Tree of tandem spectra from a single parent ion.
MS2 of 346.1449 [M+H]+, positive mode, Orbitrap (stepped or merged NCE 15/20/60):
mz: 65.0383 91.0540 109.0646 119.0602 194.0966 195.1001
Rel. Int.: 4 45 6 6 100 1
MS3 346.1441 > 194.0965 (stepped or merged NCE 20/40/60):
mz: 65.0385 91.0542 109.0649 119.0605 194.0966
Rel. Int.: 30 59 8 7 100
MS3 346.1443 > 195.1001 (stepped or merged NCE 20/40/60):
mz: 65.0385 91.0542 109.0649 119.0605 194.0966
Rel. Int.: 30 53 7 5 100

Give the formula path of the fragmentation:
C22H20NO3+ -(C8H8O3)-> C14H12N+
Q: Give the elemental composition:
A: C22H19NO3
Q: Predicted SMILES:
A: COC(=O)c1ccccc1OC(=Nc1ccc(C)cc1)c1ccccc1
